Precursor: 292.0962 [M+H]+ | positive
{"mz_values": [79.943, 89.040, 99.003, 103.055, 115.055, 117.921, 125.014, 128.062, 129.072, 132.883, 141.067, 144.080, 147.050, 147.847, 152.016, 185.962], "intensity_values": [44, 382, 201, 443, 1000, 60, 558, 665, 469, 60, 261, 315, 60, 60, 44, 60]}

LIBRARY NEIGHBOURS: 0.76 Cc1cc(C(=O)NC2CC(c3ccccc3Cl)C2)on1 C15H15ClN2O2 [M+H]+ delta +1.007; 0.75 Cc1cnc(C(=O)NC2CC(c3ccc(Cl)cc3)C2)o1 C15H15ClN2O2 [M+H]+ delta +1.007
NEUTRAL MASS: 291.0887
FORMULA: C13H14ClN5O
PRECURSOR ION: C13H15ClN5O+
FRAGMENTS: 129.072 C10H9+; 128.062 C10H8+; 115.055 C9H7+; 103.055 C8H7+; 89.040 C7H5+
GROUPS: amide; benzene ring; aryl chloride
SMILES: O=C(Cn1cnnn1)N1CC(Cc2ccccc2Cl)C1
INSTRUMENT: Bruker timsTOF Pro 2
COLLISION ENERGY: 60 eV
CCS: 261.6
